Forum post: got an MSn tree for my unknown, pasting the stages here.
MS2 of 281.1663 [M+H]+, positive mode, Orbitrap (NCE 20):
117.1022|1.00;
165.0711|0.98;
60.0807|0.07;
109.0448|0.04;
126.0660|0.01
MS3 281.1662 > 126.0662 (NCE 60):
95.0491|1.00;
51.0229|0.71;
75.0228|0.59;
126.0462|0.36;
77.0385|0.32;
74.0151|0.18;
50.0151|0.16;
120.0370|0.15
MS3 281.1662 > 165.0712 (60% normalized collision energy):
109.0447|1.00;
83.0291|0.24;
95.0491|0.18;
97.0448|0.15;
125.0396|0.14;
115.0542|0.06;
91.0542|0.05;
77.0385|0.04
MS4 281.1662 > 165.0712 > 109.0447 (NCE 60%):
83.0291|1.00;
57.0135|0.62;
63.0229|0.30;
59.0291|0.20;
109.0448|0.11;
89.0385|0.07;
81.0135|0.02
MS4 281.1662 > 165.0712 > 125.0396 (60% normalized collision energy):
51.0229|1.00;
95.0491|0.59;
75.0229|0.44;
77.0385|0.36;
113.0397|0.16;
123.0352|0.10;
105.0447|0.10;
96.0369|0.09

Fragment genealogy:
C15H22FN2O2+ -(C5H12N2O)-> C10H10FO+ -(C3H4O)-> C7H6F+
C15H22FN2O2+ -(C5H12N2O)-> C10H10FO+ -(C3H4)-> C7H6FO+
formula: C15H21FN2O2
smiles: CC(C)NC(=O)CNC1CCCOc2ccc(F)cc21
